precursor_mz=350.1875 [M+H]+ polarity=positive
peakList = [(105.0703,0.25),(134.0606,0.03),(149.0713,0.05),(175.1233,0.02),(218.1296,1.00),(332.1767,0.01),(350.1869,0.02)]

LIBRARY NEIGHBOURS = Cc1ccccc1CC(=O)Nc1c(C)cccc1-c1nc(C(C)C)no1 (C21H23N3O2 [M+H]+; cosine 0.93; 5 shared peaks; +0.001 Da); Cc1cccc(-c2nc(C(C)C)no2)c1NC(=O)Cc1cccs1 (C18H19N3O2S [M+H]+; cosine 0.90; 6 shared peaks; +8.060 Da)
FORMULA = C21H23N3O2
FRAGMENTS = 218.1296 C12H16N3O+; 105.0703 C8H9+
SMILES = Cc1ccc(CC(=O)Nc2c(C)cccc2-c2nc(C(C)C)no2)cc1
INSTRUMENT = Bruker timsTOF Pro 2
COLLISION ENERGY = 20 eV
CCS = 183.5
